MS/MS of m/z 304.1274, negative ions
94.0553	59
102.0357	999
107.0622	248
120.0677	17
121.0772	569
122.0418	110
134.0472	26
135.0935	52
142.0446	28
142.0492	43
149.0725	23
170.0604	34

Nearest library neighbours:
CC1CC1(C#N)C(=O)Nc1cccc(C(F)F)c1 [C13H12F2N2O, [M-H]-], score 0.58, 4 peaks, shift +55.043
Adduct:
[M-H]-
Neutral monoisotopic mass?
305.1340
Proposed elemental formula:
C16H17F2N3O
Ion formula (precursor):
C16H16F2N3O-
Product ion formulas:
170.0604 C11H8NO-; 142.0492 C7H6F2N-; 121.0772 C7H9N2-
The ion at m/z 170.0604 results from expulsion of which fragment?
C5H8F2N2
Which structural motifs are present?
amide, benzene ring, imidazole
Enter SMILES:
Cc1ncc2n1CC(C(=O)Nc1cccc(C(F)F)c1)CC2
Which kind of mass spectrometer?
Bruker timsTOF Pro 2
Energy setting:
60 eV
CCS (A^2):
175.1
